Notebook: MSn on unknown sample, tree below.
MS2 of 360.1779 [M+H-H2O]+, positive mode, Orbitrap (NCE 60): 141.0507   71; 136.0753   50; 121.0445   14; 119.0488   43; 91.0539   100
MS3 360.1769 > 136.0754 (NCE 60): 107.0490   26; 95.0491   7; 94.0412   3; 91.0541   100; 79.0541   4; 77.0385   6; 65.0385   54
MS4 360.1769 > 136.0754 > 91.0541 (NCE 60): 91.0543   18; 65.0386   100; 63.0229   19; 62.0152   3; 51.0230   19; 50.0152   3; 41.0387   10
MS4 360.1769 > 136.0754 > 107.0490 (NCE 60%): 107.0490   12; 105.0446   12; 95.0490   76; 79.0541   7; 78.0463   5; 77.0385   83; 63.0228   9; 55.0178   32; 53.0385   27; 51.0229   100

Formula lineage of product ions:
C21H24F2NO2+ -(C13H14F2O)-> C8H10NO+ -(CH3NO)-> C7H7+
C21H24F2NO2+ -(C13H14F2O)-> C8H10NO+ -(CH3N)-> C7H7O+
1. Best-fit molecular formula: C21H25F2NO3
2. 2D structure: CC(C)Oc1ccc(C(O)CNC(=O)CC(C)c2ccc(F)cc2F)cc1
